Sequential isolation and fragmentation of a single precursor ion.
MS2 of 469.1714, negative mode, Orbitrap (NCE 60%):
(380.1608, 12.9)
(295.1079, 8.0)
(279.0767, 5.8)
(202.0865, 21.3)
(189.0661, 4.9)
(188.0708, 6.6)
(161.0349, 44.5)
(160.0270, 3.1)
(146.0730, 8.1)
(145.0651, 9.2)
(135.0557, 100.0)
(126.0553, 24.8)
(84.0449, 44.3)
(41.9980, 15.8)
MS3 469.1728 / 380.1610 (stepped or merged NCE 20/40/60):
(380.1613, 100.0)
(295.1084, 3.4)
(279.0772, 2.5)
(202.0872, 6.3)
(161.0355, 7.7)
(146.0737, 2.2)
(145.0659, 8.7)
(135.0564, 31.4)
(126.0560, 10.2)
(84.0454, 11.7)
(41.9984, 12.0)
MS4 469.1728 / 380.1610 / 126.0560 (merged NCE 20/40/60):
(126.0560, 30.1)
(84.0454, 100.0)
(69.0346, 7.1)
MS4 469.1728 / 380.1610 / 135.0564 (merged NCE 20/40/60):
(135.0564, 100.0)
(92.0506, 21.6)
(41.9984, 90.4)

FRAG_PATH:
C23H25N4O7-, minus C2H3NO3 gives C21H22N3O4-, minus C15H14N2O2 gives C6H8NO2-
C23H25N4O7-, minus C2H3NO3 gives C21H22N3O4-, minus C14H15NO3 gives C7H7N2O-
- Fragmented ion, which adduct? [M+HCOO]-
- Deduce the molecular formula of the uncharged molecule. C22H24N4O5
- Which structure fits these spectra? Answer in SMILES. COc1ccc(C2C(C(=O)Nc3cccc(C(=O)NC(N)=O)c3)CCC(=O)N2C)cc1
